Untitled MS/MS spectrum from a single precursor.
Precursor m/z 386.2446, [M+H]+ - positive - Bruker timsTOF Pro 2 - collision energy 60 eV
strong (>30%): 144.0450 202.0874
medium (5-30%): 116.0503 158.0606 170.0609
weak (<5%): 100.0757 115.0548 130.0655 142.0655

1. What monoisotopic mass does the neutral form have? 385.2365
2. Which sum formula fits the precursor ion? C22H32N3O3+
3. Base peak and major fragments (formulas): 202.0874 C12H12NO2+; 170.0609 C11H8NO+; 158.0606 C10H8NO+; 144.0450 C9H6NO+; 116.0503 C8H6N+
4. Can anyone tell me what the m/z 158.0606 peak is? C10H8NO+
5. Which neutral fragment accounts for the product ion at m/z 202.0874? C10H20N2O
6. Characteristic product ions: 130.0655 = indolylmethyl (quinolinium)
7. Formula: C22H31N3O3
8. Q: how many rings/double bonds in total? 9
9. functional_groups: amide; methoxy; tertiary amine; benzene ring; indole; piperidine; morpholine
10. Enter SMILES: COCCn1cc(C(=O)N2CCC(CN3CCOCC3)CC2)c2ccccc21
